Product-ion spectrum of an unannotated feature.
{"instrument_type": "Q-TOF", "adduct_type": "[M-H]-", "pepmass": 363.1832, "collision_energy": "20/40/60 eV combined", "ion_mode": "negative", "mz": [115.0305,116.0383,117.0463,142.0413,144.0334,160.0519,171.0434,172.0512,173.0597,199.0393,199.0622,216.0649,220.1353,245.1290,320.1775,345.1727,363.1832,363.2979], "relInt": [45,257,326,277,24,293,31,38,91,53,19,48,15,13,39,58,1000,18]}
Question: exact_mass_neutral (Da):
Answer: 364.1899
Question: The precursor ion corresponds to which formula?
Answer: C21H23N4O2-
Question: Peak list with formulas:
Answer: 345.1727 C21H21N4O-, 216.0649 C10H8N4O2-, 199.0393 C10H5N3O2-, 160.0519 C8H6N3O-, 142.0413 C8H4N3-, 117.0463 C7H5N2-, 116.0383 C7H4N2-, 115.0305 C7H3N2-
Question: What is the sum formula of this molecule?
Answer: C21H24N4O2
Question: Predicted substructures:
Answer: amide, benzene ring, pyridine
Question: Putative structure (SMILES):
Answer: CCCc1ccc(C(C)N(CC(N)=O)C(=O)c2ccc3cc[nH]c3n2)cc1
